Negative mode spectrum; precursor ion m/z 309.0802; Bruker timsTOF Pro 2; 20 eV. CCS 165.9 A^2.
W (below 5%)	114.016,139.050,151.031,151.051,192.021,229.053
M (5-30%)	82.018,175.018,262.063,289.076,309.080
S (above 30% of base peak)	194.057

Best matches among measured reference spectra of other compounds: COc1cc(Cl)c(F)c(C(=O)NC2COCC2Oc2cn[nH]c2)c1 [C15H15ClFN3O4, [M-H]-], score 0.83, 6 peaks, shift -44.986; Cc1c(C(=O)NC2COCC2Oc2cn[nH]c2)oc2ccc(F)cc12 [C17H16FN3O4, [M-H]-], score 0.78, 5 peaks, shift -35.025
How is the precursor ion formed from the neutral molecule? [M-H]-
So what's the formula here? C13H12F2N4O3
Which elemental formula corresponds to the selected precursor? C13H11F2N4O3-
Note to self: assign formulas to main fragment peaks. 289.076 C13H10FN4O3-; 262.063 C12H9FN3O3-; 194.057 C8H8N3O3-; 151.051 C7H7N2O2-; 82.018 C3H2N2O-
functional_groups: amide; pyridine; pyrazole; aryl fluoride
Enter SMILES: O=C(NC1COCC1Oc1cn[nH]c1)c1ncc(F)cc1F
